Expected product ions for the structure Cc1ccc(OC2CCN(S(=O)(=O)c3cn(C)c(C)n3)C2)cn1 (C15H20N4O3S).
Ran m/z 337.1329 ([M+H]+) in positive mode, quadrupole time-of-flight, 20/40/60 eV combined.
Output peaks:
68.050:3 82.066:5 95.061:7 101.018:4 110.061:97 127.034:3 143.029:4 145.044:4 159.023:28 164.119:4 228.081:59 230.077:2 337.133:100
Ion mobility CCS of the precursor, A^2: 172.0
